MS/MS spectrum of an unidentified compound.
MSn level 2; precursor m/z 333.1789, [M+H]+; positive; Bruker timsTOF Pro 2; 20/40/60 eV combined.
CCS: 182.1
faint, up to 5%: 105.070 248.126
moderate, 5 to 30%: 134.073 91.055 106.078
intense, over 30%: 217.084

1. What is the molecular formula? C16H23F3N2O2
2. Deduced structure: Cc1cc(CN(C)C(=O)C(C)(C)N)cc(C)c1OCC(F)(F)F
3. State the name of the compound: 2-amino-N-{[3,5-dimethyl-4-(2,2,2-trifluoroethoxy)phenyl]methyl}-N,2-dimethylpropanamide
